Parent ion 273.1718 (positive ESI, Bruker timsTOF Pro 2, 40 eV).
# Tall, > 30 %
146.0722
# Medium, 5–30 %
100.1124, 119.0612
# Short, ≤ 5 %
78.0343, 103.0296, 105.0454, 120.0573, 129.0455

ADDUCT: [M+H]+
PRECURSOR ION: C15H21N4O+
FRAGMENTS: 146.0722 C8H8N3+, 119.0612 C7H7N2+, 105.0454 C6H5N2+, 100.1124 C6H14N+
FORMULA: C15H20N4O
GROUPS: amide, aniline nitrogen, nitrile, pyridine, piperidine
SMILES: CC(Nc1ncccc1C#N)C(=O)N1CCCCC1C
NAME: 2-{[1-(2-methylpiperidin-1-yl)-1-oxopropan-2-yl]amino}pyridine-3-carbonitrile
